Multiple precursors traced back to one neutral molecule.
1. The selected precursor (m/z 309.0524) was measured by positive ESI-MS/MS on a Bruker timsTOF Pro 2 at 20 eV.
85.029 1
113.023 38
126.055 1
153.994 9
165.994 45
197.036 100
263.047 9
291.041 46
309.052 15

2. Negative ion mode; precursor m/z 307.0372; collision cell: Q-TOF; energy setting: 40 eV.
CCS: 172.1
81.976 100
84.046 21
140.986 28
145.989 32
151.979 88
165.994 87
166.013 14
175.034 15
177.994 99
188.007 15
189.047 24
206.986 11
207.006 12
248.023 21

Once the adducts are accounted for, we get 308.0451 from 309.0524 as [M+H]+; 308.0445 from 307.0372 as [M-H]-.
Predicted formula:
C11H11F3N2O3S
Note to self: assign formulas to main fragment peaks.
from the [M+H]+ precursor, 291.041 C11H10F3N2O2S+, 263.047 C10H10F3N2OS+, 113.023 C5H5O3+
Write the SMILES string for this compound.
CN(Cc1nc(C(F)(F)F)cs1)C(=O)C1CC1C(=O)O
